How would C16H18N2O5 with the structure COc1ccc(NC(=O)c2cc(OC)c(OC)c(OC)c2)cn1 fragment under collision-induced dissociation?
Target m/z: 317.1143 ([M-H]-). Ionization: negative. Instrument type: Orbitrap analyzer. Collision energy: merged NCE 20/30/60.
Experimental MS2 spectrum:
41.9980;0.072 | 44.9977;0.033 | 109.0290;0.024 | 120.0084;0.026 | 135.0195;0.104 | 135.0320;0.032 | 137.0239;0.102 | 214.0142;0.023 | 243.0407;0.094 | 244.0495;0.024 | 272.0435;0.165 | 287.0675;0.317 | 301.0830;0.080 | 302.0906;0.708 | 317.1135;1.000
